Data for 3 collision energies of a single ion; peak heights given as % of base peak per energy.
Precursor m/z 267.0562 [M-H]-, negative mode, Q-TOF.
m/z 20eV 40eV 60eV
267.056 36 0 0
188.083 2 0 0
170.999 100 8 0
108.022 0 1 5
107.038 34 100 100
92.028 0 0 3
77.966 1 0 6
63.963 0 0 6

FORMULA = C10H12N4O3S
SMILES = Cn1ncnc1COc1ccc(S(N)(=O)=O)cc1
NAME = 4-[(1-methyl-1H-1,2,4-triazol-5-yl)methoxy]benzene-1-sulfonamide
